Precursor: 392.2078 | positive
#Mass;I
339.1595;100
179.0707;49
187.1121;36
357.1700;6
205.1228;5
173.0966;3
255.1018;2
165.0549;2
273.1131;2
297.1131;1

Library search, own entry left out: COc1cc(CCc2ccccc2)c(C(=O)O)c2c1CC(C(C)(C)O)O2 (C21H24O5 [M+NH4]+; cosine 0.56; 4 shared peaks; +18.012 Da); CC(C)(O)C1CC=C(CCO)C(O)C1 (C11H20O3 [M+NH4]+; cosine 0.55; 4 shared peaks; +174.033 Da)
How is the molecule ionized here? [M+NH4]+
Monoisotopic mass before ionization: 374.1729
Formulas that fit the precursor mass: C22H22N4O2 (-0.8 ppm), C13H24FN8O2P (-1.1 ppm), C21H26O6 (+2.8 ppm), C10H25F2N8O3P (-4.2 ppm); 40 CHNOPSFCl formulas within 5 ppm
Composition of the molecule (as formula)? C21H26O6
Best-matching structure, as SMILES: COc1cc(CCc2ccc(OCC(O)C(C)(C)O)cc2)cc2c1OCO2
Instrument: Orbitrap ID-X
Collision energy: NCE 20%
